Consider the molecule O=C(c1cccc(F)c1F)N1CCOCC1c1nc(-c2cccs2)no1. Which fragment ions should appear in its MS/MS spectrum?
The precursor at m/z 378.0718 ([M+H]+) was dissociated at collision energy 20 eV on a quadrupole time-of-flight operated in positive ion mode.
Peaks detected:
Large (>30%): 226.068. Medium (5-30%): 141.015 254.063.
